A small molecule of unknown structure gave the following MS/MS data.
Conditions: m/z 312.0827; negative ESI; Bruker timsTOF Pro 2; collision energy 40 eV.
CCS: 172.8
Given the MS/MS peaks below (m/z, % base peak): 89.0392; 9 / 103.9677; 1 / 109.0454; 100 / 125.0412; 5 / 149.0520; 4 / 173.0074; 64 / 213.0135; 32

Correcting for [M-H]-, the parent compound comes out at 312.0827 + 1.0073 = 313.0900 Da.
Of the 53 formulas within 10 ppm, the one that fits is C13H16FN3O3S (+1.1 ppm, RDBE 7).
Fragment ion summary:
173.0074 C7H6FO2S-, loss of C6H9N3O
109.0454 C7H6F-, loss of C6H9N3O3S
89.0392 C7H5-, loss of C6H10FN3O3S
Interpreted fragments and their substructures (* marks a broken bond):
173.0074 *S(=O)(=O)c1ccc(C)c(F)c1
109.0454 *c1ccc(C)c(F)c1
89.0392 *c1ccc(C)c(*)c1
Identified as Cc1ccc(S(=O)(=O)Nc2noc(C(C)(C)C)n2)cc1F (molecular formula C13H16FN3O3S).
